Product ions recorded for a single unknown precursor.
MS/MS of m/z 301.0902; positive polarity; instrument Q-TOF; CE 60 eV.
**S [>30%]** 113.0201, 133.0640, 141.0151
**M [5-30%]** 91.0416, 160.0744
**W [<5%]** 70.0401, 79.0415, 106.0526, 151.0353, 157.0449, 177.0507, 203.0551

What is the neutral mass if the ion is [M+H]+? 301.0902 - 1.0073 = 300.0829 Da.
Even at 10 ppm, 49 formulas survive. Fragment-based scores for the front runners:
C10H8N10O2 -0.8 ppm, 100%
C15H10F2N4O +2.2 ppm, 100%
C9H12N6O6 +3.6 ppm, 100%
Fragment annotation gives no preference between C15H10F2N4O and C10H8N10O2; C15H10F2N4O is the formula (+2.2 ppm, RDBE 12).
Fragment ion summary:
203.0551 C12H7F2N+, loss of C3H4N3O
141.0151 C7H3F2O+, loss of C8H8N4
113.0201 C6H3F2+, loss of C9H8N4O
Structure: O=C(Nc1cccc(-n2cnnc2)c1)c1cc(F)cc(F)c1 (C15H10F2N4O).
